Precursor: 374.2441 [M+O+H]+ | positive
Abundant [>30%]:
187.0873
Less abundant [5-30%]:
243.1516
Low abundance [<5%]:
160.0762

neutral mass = 357.2416
formula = C21H31N3O2
fragments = 243.1516 C15H19N2O+; 187.0873 C11H11N2O+
smiles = CC(C)(C)n1cc(CN2CC(C)C(CO)C2)c(-c2cccc(OC)c2)n1
instrument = Bruker timsTOF Pro 2
collision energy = 40 eV
ccs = 194.2
